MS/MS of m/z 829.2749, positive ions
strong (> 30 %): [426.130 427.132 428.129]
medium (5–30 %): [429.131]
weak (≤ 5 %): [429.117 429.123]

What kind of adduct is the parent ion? [2M+Na]+
Provide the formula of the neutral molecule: C19H22ClN5O3
MS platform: Bruker timsTOF Pro 2
CE: 60 eV
CCS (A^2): 266.2
